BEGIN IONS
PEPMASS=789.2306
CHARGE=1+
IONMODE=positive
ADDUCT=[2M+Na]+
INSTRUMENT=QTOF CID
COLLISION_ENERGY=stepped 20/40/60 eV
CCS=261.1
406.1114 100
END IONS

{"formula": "C16H16F3N5O3", "rdbe": "10"}
